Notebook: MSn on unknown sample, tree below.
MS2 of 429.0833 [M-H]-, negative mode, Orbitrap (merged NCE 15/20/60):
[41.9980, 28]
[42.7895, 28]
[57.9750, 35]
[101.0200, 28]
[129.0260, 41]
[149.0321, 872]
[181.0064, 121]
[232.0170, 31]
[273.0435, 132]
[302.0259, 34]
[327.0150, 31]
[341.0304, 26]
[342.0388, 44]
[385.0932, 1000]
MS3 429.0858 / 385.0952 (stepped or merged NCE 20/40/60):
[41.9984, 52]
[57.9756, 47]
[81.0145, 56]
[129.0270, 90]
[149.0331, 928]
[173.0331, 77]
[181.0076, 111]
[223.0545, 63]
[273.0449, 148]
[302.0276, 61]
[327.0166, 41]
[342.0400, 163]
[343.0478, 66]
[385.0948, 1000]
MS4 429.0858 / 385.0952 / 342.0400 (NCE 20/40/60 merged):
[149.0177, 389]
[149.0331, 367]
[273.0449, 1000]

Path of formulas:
C17H16F3N4O4S-, minus CO2 gives C16H16F3N4O2S-, minus C3H7 gives C13H9F3N4O2S-
- What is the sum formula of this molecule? C17H17F3N4O4S
- Molecular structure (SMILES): Cc1[nH]nc(C(F)(F)F)c1Cc1sc2c(c1C(=O)O)c(=O)n(C)c(=O)n2C(C)C
